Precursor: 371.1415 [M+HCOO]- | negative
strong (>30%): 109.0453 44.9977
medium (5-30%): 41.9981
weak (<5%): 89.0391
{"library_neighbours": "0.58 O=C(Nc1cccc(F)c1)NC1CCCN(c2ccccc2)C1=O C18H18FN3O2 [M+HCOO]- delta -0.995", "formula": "C19H19FN2O2", "fragments": "109.0453 C7H6F-; 41.9981 CNO-", "smiles": "O=C(Cc1cccc(F)c1)NC1CCC(=O)NC1c1ccccc1", "instrument": "Orbitrap ID-X", "collision_energy": "NCE 60"}
